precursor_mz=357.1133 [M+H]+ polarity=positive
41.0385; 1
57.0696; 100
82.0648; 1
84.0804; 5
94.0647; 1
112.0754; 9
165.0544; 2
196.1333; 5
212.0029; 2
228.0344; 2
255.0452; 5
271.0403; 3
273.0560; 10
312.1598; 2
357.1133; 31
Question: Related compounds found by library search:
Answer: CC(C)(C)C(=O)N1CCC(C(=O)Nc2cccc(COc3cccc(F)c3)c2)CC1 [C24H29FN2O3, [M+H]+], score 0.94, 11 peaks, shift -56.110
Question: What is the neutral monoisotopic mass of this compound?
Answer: 356.1058
Question: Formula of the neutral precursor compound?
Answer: C17H22Cl2N2O2
Question: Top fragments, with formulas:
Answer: 273.0560 C12H15Cl2N2O+, 255.0452 C12H13Cl2N2+, 196.1333 C11H18NO2+, 112.0754 C6H10NO+, 57.0696 C4H9+
Question: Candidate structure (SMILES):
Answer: CC(C)(C)C(=O)N1CCC(C(=O)Nc2ccc(Cl)c(Cl)c2)CC1
Question: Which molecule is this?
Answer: N-(3,4-dichlorophenyl)-1-(2,2-dimethylpropanoyl)piperidine-4-carboxamide
Question: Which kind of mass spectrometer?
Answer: Orbitrap ID-X
Question: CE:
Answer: merged NCE 20/30/60
